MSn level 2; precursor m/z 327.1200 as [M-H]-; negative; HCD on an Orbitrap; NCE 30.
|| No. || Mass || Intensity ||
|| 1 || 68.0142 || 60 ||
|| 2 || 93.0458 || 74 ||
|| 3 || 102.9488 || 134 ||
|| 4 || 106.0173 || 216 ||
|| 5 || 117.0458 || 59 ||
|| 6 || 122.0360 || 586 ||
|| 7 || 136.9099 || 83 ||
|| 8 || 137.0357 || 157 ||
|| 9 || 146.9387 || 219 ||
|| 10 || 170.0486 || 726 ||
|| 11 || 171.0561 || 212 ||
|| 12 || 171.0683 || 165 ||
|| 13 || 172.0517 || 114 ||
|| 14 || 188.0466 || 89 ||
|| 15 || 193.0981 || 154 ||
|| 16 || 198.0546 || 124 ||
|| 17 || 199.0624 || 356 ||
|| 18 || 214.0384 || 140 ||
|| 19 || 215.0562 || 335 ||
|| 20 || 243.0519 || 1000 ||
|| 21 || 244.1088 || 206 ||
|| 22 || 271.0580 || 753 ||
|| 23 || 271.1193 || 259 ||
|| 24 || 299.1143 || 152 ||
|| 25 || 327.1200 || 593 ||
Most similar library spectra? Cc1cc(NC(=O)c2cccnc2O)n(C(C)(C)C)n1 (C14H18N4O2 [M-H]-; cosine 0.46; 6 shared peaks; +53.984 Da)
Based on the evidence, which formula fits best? C15H16N6O3
Notes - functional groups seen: ester, pyridine, pyrazole
Please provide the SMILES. CC(C)(C)OC(=O)c1ccc(-n2[nH]cc(-n3ccnn3)c2=O)nc1
What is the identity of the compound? IOX4
